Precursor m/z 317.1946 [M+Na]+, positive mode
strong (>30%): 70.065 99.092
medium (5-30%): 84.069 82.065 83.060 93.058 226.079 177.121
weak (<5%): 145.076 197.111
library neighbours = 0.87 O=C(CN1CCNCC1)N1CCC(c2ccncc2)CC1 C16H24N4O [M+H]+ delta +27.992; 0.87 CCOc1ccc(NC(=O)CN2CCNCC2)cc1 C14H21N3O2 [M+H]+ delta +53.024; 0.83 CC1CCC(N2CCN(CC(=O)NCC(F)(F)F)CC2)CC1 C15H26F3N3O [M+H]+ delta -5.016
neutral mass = 294.2056
formula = C15H26N4O2
groups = tertiary amine, urea, piperazine
smiles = CC(NC(=O)N1CCN(Cc2ccon2)CC1)C(C)(C)C
instrument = Bruker timsTOF Pro 2
collision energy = 60 eV
ccs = 174.7
